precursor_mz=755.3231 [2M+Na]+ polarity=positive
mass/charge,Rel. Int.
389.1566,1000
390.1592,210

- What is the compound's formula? C18H21F3N4O
- Instrument: Bruker timsTOF Pro 2
- Energy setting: 40 eV
- CCS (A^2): 261.3
